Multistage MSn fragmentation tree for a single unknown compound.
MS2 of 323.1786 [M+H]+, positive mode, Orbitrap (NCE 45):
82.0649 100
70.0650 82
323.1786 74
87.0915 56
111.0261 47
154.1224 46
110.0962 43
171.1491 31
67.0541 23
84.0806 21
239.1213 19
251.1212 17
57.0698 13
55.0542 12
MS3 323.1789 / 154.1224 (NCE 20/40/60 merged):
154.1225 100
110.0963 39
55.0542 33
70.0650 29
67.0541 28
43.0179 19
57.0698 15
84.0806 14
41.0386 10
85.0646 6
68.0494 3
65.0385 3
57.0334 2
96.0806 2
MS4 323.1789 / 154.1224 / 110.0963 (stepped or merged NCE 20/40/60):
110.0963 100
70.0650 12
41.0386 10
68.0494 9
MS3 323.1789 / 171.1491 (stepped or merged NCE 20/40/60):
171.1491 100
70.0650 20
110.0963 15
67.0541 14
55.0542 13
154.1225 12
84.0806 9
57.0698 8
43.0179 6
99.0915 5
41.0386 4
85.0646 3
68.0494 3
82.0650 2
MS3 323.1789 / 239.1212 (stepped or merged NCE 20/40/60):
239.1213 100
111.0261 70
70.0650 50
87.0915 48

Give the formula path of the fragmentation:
C17H27N2O2S+, minus C8H11NOS gives C9H16NO+, minus C2H4O gives C7H12N+
C17H27N2O2S+, minus C8H8OS gives C9H19N2O+
C17H27N2O2S+, minus C5H8O gives C12H19N2OS+
formula: C17H26N2O2S
smiles: Cc1ccsc1CCC(=O)NC1CCN(C2CCOCC2)C1
name: 3-(3-Methylthiophen-2-yl)-N-[1-(oxan-4-yl)pyrrolidin-3-yl]propanamide
